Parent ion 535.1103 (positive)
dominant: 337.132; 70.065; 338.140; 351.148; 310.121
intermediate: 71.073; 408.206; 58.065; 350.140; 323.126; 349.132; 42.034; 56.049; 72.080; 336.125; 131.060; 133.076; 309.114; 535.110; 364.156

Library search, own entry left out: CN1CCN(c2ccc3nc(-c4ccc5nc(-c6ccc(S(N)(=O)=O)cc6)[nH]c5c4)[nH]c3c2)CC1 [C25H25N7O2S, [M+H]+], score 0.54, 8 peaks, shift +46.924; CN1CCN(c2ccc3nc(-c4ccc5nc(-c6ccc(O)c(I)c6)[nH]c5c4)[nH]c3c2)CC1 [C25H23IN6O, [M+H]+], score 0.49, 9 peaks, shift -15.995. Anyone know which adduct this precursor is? [M+H]+. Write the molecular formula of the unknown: C25H23IN6. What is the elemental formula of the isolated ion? C25H24IN6+. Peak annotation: 351.148 C22H17N5+, 338.140 C21H16N5+, 337.132 C21H15N5+, 310.121 C20H14N4+, 70.065 C4H8N+. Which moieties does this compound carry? tertiary amine; aniline nitrogen; benzene ring; piperazine; imidazole. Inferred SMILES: c1ccc(-c2nc3ccc(-c4nc5ccc(N6CCN(C)CC6)cc5[nH]4)cc3[nH]2)c(I)c1. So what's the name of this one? ortho-iodoHoechst 33258. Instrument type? Orbitrap ID-X. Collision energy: NCE 60%.
